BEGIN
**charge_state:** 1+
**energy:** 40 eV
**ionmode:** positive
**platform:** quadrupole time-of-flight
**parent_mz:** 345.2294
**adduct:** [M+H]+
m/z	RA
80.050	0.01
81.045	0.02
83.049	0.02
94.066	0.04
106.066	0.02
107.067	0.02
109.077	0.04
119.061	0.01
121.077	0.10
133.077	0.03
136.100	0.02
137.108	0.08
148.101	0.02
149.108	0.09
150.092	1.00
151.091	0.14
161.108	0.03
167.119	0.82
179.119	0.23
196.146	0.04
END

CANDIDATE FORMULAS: C11H30ClFN8O (+1.8 ppm), C19H28N4O2 (+2.6 ppm), C13H30F2N4O4 (-4.0 ppm), C14H28F4N4O (+6.4 ppm); 22 CHNOPSFCl formulas within 10 ppm
FORMULA: C19H28N4O2
SMILES: CCn1nccc1C1OCCC1CNC(=O)c1cc(CC(C)C)c[nH]1
